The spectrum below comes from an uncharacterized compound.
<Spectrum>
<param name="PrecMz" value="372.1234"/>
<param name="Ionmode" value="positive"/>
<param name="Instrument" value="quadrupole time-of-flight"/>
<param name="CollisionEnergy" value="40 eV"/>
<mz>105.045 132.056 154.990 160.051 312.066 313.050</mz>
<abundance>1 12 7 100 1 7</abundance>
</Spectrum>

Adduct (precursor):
[M+H]+
Composition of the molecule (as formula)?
C18H18ClN5O2
Q: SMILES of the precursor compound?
c12cnn(C)c1cc(C(=O)Nc1ccc(C(=O)NCCC)c(Cl)c1)cn2
